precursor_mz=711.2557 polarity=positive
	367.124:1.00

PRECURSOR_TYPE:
[2M+Na]+
From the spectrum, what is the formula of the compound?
C19H18F2N2O2
Ring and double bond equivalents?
11
Instrument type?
Bruker timsTOF Pro 2
CE:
20/40/60 eV combined
Collision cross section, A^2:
261.1
